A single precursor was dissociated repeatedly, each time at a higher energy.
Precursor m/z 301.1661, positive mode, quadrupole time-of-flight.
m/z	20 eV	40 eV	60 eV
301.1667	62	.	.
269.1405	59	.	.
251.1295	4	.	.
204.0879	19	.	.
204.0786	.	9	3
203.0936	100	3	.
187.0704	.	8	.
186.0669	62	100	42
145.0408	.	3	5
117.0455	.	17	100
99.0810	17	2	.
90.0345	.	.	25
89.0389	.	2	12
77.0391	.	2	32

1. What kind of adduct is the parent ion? [M+H]+
2. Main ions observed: 269.1405 C15H17N4O+; 203.0936 C10H11N4O+; 186.0669 C10H8N3O+; 99.0810 C6H11O+; 90.0345 C6H4N+; 77.0391 C6H5+
3. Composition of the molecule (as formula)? C16H20N4O2
4. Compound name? N-[1-(methoxymethyl)cyclobutyl]-5-methyl-1-phenyl-1H-1,2,4-triazole-3-carboxamide
5. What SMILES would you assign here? COCC1(NC(=O)c2nc(C)n(-c3ccccc3)n2)CCC1
